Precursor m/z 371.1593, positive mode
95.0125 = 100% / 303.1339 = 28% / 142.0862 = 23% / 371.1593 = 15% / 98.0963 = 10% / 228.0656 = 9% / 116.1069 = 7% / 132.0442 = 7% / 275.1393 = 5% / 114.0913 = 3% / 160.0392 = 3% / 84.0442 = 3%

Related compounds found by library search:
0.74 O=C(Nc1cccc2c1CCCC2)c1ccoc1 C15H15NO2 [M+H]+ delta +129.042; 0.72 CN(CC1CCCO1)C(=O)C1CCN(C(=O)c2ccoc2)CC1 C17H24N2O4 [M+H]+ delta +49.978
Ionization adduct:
[M+H]+
Composition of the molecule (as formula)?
C20H22N2O5
Annotate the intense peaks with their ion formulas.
303.1339 C16H19N2O4+; 275.1393 C15H19N2O3+; 228.0656 C13H10NO3+; 142.0862 C7H12NO2+; 132.0442 C8H6NO+; 116.1069 C6H14NO+; 98.0963 C6H12N+; 95.0125 C5H3O2+
Proposed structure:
C1(C)CN(C(=O)C2CN(C(=O)c3ccco3)c3ccccc3O2)CC(C)O1
Instrument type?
Orbitrap ID-X
Energy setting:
merged NCE 20/30/60
